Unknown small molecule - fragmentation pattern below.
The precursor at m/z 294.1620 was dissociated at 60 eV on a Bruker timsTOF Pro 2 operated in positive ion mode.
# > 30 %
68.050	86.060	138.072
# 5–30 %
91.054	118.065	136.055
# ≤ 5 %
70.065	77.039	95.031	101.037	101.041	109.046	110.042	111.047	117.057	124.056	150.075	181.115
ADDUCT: [M+H]+
NEUTRAL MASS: 293.1540
PRECURSOR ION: C15H21FN3O2+
FRAGMENTS: 138.072 C8H9FN+, 136.055 C8H7FN+, 118.065 C8H8N+, 86.060 C4H8NO+, 68.050 C4H6N+
DIAGNOSTIC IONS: 109.046 = fluorobenzyl; 77.039 = phenyl
FORMULA: C15H20FN3O2
RDBE: 7
GROUPS: amide, alcohol, secondary amine, aniline nitrogen, benzene ring, piperazine, pyrrolidine
SMILES: O=C(C1CC(O)CN1)N1CCN(c2ccccc2F)CC1
